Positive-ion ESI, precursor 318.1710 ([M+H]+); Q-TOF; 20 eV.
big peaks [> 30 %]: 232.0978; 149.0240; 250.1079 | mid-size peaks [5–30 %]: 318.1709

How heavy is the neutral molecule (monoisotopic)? 317.1627. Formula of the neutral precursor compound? C18H23NO4. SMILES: O=C(O)c1cccc(C(=O)N2CCC(OC3CCCC3)CC2)c1.
